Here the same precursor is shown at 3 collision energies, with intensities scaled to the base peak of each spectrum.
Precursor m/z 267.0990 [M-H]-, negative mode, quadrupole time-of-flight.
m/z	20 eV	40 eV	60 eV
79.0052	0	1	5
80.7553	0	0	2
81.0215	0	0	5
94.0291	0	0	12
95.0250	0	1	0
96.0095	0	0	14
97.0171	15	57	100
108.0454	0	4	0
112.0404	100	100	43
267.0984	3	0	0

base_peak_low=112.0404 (C5H6NO2-); base_peak_high=97.0171 (C4H3NO2-)
- Assigned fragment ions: 112.0404 C5H6NO2-, 97.0171 C4H3NO2-, 96.0095 C4H2NO2-, 94.0291 C5H4NO-
- From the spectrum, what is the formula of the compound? C12H16N2O5
- Top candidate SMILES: COCc1cc(C(=O)N(C2CC2)C(C)C(=O)O)no1
